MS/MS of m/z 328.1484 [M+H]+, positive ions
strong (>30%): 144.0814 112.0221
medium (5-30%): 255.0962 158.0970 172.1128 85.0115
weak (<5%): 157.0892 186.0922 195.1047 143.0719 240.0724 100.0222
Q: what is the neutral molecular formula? C18H21N3OS. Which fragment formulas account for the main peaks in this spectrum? 186.0922 C12H12NO+, 158.0970 C11H12N+, 157.0892 C11H11N+, 144.0814 C10H10N+, 143.0719 C10H9N+, 112.0221 C5H6NS+. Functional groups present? amide, benzene ring, indole, thiazole. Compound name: N-methyl-N-[(4-methyl-1,3-thiazol-5-yl)methyl]-3-(7-methyl-1H-indol-3-yl)propanamide. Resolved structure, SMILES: Cc1ncsc1CN(C)C(=O)CCc1c[nH]c2c(C)cccc12. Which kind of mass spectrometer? Bruker timsTOF Pro 2. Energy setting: 40 eV. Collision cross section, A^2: 166.0.
